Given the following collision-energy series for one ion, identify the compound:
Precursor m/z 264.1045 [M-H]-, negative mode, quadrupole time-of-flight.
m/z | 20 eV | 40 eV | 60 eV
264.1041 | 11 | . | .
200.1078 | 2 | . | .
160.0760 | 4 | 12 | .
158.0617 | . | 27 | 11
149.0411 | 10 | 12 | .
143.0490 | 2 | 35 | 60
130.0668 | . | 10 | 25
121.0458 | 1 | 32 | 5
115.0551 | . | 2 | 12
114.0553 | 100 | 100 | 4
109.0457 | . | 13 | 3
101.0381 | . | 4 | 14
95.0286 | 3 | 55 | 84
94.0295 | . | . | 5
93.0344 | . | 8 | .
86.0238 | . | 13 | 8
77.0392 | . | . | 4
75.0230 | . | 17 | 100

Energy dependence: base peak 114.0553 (C5H8NO2-) at low CE -> 75.0230 (C6H3-) at high CE.
Which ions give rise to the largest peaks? 160.0760 C10H10NO-; 149.0411 C9H6FO-; 121.0458 C8H6F-; 115.0551 C9H7-; 114.0553 C5H8NO2-; 109.0457 C7H6F-; 101.0381 C8H5-; 95.0286 C6H4F-
Chemical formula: C14H16FNO3
Write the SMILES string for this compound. O=C(O)CN(C(=O)CCc1ccccc1F)C1CC1
